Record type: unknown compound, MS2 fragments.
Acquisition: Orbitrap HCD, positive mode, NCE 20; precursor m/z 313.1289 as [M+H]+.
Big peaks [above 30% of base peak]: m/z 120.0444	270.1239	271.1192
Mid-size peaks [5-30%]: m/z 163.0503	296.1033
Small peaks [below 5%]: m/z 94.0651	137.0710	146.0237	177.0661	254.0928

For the [M+H]+ case the neutral comes to 313.1289 - 1.0073 = 312.1216 Da.
Mass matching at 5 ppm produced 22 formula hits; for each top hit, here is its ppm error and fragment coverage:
C13H20ClF3N2O 0.0 ppm, 73%
C11H17ClN8O +0.8 ppm, 100%
C10H17N8O2P +1.3 ppm, 100%
C16H16N4O3 -2.0 ppm, 100%
C9H16N10OS -4.2 ppm, 100%
Tie-break: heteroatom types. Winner C16H16N4O3 (-2.0 ppm, RDBE 11); runner-up C11H17ClN8O needs more element kinds.
Proposed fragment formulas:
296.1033 C16H14N3O3+, loss of ammonia (H3N)
271.1192 C14H15N4O2+, loss of ketene (C2H2O)
270.1239 C15H16N3O2+, loss of isocyanic acid (CHNO)
163.0503 C8H7N2O2+, loss of C8H10N2O
146.0237 C8H4NO2+, loss of C8H13N3O
120.0444 C7H6NO+, loss of C9H11N3O2
94.0651 C6H8N+, loss of C10H9N3O3
We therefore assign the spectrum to CC(=O)Nc1ccc(NC(=O)c2ccc(NC(N)=O)cc2)cc1, a compound of formula C16H16N4O3.
